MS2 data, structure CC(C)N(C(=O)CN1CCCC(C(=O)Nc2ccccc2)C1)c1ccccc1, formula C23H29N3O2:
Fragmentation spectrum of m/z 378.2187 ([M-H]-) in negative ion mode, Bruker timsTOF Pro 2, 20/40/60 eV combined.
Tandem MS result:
92.050 / 0.19 = C6H6N-
118.066 / 0.36 = C8H8N-
119.061 / 0.02 = C7H7N2-
124.077 / 0.20 = C7H10NO-
132.082 / 0.04 = C9H10N-
134.098 / 0.46 = C9H12N-
146.062 / 0.04 = C9H8NO-
187.125 / 0.12 = C12H15N2-
215.120 / 0.62 = C13H15N2O-
243.113 / 0.03 = C14H15N2O2-
378.219 / 1.00 = C23H28N3O2-
CCS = 189.2
